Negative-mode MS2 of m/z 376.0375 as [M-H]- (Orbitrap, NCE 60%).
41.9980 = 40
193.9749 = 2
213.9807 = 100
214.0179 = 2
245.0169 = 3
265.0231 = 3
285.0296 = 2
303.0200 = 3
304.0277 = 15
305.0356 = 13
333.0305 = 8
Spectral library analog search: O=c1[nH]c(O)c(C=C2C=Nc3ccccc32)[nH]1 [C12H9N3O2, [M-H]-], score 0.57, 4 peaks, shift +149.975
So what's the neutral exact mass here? 377.0446
Candidate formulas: C12H16N3O7PS (+0.3 ppm), C17H10F3N3O2S (+0.5 ppm), C10H10F3N9S2 (-1.3 ppm), C16H21Cl2NOS2 (+1.6 ppm); 80 CHNOPSFCl formulas within 5 ppm
Give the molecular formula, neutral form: C17H10F3N3O2S
The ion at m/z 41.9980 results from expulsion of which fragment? C16H9F3N2OS
Peaks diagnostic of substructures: 41.9980 = cyanate
Output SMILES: O=c1[nH]c(=O)c2sc3nc(Cc4ccccc4)cc(C(F)(F)F)c3c2[nH]1
